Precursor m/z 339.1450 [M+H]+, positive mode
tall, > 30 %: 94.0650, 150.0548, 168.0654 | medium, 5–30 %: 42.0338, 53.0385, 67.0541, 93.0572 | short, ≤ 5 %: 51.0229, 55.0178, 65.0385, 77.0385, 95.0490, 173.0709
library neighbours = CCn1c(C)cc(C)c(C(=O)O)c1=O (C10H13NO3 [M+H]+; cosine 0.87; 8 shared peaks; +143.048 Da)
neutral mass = 338.1379
formula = C18H18N4O3
diagnostic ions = 77.0385 = phenyl
name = EiM08-38895
smiles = N(CCc1nc(-c2ccccc2)no1)C(=O)c1c(C)cc(C)[nH]c1=O
instrument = Orbitrap ID-X, MSn scans merged into one pseudo-MS2
collision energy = NCE 20/30/40/60 merged
